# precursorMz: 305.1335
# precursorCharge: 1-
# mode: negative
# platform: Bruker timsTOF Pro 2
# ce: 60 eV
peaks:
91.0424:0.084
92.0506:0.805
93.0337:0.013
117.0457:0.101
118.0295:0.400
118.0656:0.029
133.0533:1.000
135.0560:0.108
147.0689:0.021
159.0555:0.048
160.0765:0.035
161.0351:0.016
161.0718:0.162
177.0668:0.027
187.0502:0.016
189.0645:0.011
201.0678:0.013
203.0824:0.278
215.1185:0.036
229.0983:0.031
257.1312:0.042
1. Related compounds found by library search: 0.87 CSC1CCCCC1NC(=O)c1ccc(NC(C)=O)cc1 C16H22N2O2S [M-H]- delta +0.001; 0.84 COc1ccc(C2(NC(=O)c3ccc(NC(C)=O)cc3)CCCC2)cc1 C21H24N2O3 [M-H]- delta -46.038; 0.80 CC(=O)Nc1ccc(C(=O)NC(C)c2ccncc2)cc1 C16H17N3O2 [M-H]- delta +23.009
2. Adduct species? [M-H]-
3. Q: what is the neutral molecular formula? C16H22N2O2S
4. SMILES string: CSC1CCCC(NC(=O)c2ccc(NC(C)=O)cc2)C1
5. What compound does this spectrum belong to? 4-acetamido-N-[3-(methylsulfanyl)cyclohexyl]benzamide
